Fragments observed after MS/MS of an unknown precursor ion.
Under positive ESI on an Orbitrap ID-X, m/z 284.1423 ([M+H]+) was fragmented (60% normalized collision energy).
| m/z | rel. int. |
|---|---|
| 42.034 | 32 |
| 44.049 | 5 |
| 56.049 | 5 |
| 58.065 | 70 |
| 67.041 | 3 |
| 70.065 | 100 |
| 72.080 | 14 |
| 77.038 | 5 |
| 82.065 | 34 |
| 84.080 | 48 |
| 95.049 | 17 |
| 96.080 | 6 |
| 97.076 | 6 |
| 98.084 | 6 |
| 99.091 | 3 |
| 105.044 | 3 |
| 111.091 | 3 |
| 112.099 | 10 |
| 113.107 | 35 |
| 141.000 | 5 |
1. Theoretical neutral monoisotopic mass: 283.1354
2. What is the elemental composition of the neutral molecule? C13H21N3O2S
3. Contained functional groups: tertiary amine, sulfonamide, benzene ring, piperazine
4. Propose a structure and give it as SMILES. CN1CCN(C)C(CNS(=O)(=O)c2ccccc2)C1
